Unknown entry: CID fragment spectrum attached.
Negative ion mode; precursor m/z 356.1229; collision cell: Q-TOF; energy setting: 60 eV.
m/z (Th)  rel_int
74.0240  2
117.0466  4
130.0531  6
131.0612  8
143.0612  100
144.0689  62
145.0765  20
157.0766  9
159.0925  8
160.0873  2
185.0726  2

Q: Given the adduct [M-H]-, what is the neutral mass? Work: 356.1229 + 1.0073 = 357.1302 Da.
76 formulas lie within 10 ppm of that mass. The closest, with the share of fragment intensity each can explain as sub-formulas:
C16H18F3N3O3 +0.4 ppm, 100%
C14H15N9O3 +1.1 ppm, 100%
C11H16FN9O4 -2.1 ppm, 100%
C14H23N5O2S2 +2.4 ppm, 100%
C12H20N7O4P -3.5 ppm, 100%
C16H18F3N3O3 or C14H15N9O3? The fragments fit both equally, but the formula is C16H18F3N3O3 (+0.4 ppm, RDBE 8).
Explained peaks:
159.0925 C10H11N2-, loss of C6H6F3NO3
157.0766 C10H9N2-, loss of C6H8F3NO3
145.0765 C9H9N2-, loss of C7H8F3NO3
144.0689 C9H8N2-, loss of C7H9F3NO3
143.0612 C9H7N2-, loss of C7H10F3NO3
131.0612 C8H7N2-, loss of C8H10F3NO3
Cleaved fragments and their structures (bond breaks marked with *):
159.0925 *Cn1c(CC)nc2ccccc21
157.0766 *Cn1c(CC)nc2ccccc21
145.0765 *n1c(CC)nc2ccccc21
144.0689 *n1c(CC)nc2ccccc21
Result: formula C16H18F3N3O3, SMILES CCc1nc2ccccc2n1CC(=O)N(CCC(F)(F)F)CC(=O)O
